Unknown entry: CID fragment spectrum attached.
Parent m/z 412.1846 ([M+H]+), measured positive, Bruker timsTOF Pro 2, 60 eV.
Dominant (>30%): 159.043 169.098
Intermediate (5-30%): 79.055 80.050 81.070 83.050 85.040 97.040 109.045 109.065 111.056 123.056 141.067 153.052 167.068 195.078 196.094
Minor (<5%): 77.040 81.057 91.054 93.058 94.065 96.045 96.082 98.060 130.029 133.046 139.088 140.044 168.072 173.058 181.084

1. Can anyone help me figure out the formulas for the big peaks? 195.078 C9H11N2O3+, 173.058 C9H8F3+, 169.098 C8H13N2O2+, 109.045 C7H6F+, 96.082 C6H10N+, 85.040 C3H5N2O+, 83.050 C5H7O+, 80.050 C5H6N+
2. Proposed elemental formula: C20H24F3N3O3
3. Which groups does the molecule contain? urea, benzene ring, trifluoromethyl
4. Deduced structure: CC(C)(CNC(=O)Nc1cc(C2CCOCC2)on1)c1cccc(C(F)(F)F)c1
